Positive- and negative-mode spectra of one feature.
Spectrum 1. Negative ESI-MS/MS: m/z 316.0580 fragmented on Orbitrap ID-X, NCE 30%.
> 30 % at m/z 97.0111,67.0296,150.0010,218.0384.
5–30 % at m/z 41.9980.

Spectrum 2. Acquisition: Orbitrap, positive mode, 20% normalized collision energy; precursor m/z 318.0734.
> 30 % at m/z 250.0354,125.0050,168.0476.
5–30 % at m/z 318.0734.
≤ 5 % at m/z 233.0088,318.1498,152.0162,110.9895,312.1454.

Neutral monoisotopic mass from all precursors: 317.0653 from 316.0580 as [M-H]-, 317.0661 from 318.0734 as [M+H]+.
Write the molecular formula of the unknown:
C15H15N3OS2
Note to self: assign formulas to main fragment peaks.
from the [M-H]- precursor, 218.0384 C10H8N3OS-; 97.0111 C5H5S-; 67.0296 C3H3N2-; 41.9980 CNO-
Connectivity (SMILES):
Cc1csc(C(=O)NCC(c2ccsc2)n2cccn2)c1
